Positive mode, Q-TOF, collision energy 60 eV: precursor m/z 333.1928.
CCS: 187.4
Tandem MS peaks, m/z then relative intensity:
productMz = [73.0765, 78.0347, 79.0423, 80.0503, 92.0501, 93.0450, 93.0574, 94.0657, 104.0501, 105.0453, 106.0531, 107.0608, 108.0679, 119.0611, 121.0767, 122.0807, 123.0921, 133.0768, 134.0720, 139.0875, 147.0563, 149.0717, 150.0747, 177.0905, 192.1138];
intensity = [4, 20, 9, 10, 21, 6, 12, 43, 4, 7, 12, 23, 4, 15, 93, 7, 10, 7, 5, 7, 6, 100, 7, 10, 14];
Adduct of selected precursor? [M+H]+
Neutral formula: C17H24N4O3
Canonical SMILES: CN(C)c1ccncc1C(=O)NC1CCN(C2CCOCC2)C1=O
